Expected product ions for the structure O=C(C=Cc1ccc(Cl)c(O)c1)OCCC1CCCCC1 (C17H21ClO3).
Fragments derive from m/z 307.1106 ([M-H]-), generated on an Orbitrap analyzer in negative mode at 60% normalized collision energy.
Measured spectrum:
strong (>30%): 153.0104 [C8H6ClO-] 197.0002 [C9H6ClO3-]
medium (5-30%): 117.0340 [C8H5O-] 178.9895 [C9H4ClO2-] 307.1094 [C17H20ClO3-]
